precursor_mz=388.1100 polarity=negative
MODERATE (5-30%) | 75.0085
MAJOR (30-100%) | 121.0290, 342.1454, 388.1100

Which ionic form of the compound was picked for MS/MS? [M+Cl]-. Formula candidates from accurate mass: C14H25FNO6P (+0.7 ppm), C16H23N3O4S (-0.9 ppm), C9H17F6N7O (+2.0 ppm); 33 CHNOPSFCl formulas within 5 ppm. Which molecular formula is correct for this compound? C16H23N3O4S. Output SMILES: CC(CN1CCCC1=O)NC(=O)NCc1ccc(S(C)(=O)=O)cc1. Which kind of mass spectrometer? Orbitrap ID-X. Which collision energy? merged NCE 15/20/60.
